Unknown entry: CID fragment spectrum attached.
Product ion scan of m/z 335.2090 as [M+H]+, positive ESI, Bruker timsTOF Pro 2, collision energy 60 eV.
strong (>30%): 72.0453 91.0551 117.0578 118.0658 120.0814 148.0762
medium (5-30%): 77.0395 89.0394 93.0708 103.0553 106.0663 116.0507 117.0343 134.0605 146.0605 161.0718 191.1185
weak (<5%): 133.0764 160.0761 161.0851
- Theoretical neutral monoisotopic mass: 334.2005
- Determine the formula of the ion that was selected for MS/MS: C17H27N4O3+
- Identify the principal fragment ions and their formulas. 148.0762 C9H10NO+; 120.0814 C8H10N+; 118.0658 C8H8N+; 91.0551 C7H7+; 72.0453 C3H6NO+
- m/z 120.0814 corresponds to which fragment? C8H10N+
- Which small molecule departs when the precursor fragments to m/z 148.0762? C8H17N3O2
- Structurally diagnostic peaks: 77.0395 = phenyl
- Provide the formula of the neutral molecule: C17H26N4O3
- Double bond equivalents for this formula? 7
- Contained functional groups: amide, aniline nitrogen, urea, benzene ring
- Compound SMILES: Cc1ccc(C(=O)N(C)C)cc1NCC(=O)NC(=O)NC(C)(C)C
